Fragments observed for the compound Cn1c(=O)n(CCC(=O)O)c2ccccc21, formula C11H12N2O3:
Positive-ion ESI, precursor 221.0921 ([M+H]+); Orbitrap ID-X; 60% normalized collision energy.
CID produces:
Mass;Abund;Ion
55.0176;13;C3H3O+
65.0383;7;
91.0539;3;
92.0492;51;
106.0649;2;
118.0524;3;C7H6N2+
133.0759;100;C8H9N2+
149.0709;12;C8H9N2O+
161.0710;77;C9H9N2O+
